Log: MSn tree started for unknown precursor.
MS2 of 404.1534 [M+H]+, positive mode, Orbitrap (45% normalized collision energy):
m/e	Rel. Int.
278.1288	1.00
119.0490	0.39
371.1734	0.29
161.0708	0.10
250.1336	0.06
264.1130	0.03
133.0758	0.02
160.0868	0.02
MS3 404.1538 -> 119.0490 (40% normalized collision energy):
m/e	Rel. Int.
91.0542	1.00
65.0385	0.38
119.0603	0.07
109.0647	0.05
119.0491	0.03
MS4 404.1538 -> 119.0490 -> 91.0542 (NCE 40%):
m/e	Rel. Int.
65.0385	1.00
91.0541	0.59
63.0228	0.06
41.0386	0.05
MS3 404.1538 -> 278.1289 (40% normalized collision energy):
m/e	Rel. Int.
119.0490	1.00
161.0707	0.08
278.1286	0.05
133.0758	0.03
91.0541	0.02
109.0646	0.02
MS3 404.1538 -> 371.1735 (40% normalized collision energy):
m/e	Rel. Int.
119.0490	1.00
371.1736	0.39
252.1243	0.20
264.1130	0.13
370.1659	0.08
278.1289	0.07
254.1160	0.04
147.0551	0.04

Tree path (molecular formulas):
C22H22N5OS+ -(C14H15N5S)-> C8H7O+ -(CO)-> C7H7+
C22H22N5OS+ -(C5H6N2S)-> C17H16N3O+
C22H22N5OS+ -(HS)-> C22H21N5O+
1. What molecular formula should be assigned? C22H21N5OS
2. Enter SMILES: Cc1ccc(C(=O)Nc2ccc3c(c2)nc(CSc2nccc(C)n2)n3C)cc1
3. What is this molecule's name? 4-methyl-N-(1-methyl-2-{[(4-methyl-2-pyrimidinyl)sulfanyl]methyl}-1H-benzimidazol-5-yl)benzamide
